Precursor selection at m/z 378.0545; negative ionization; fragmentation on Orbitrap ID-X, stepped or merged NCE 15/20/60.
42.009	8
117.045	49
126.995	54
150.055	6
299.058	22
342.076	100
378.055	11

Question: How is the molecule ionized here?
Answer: [M+Cl]-
Question: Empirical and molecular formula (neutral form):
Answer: C16H14ClN5O2
Question: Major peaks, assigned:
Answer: 342.076 C16H13ClN5O2-, 126.995 C6H4ClO-
Question: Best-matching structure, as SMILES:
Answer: O=C(COc1ccc(Cl)cc1)NCc1nnnn1-c1ccccc1
